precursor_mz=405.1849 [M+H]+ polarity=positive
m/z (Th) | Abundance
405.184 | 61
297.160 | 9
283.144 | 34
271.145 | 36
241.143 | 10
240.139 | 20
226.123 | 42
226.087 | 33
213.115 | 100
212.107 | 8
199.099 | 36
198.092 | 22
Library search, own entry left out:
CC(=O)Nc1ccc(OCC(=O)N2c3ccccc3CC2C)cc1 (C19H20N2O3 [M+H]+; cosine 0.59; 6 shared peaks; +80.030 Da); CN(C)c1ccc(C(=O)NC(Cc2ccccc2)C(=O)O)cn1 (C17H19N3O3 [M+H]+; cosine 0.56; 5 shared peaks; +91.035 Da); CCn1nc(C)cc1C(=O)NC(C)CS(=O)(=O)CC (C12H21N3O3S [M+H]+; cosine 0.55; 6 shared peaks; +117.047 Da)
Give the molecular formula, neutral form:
C21H28N2O4S
For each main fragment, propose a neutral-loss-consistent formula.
297.160 C18H21N2O2+; 283.144 C17H19N2O2+; 271.145 C16H19N2O2+; 226.087 C14H12NO2+; 198.092 C13H12NO+
Identity:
2-cyclopropyl-N-[1-(ethanesulfonyl)propan-2-yl]-N-ethyl-6-methoxyquinoline-4-carboxamide
Elucidated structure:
CCN(C(=O)c1cc(C2CC2)nc2ccc(OC)cc12)C(C)CS(=O)(=O)CC
Which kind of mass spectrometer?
Bruker timsTOF Pro 2
Energy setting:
40 eV
Collision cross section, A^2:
195.1
